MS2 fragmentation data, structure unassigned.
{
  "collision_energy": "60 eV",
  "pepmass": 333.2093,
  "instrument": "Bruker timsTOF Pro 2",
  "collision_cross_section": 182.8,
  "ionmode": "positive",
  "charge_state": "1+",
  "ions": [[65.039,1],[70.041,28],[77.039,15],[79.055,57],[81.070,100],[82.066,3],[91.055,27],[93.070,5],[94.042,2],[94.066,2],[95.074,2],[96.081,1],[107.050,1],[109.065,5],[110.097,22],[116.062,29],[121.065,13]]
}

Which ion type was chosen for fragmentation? [M+H]+
Suggest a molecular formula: C18H25FN4O
Candidate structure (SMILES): c1ccc(C)cc1OC1CCCCC1NCc1ncnn1CCF
